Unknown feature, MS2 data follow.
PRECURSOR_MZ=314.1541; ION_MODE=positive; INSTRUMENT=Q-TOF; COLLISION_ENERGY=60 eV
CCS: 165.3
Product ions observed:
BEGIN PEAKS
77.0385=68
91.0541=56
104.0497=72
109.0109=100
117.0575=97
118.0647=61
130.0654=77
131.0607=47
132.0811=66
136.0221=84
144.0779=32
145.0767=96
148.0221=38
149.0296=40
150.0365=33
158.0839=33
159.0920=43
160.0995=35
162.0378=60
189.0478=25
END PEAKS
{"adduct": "[M+H]+", "diagnostic_ions": "77.0385 = phenyl", "formula": "C14H23N3O3S", "rdbe": "5", "smiles": "CNS(=O)(=O)c1ccccc1N1CCN(CCOC)CC1"}
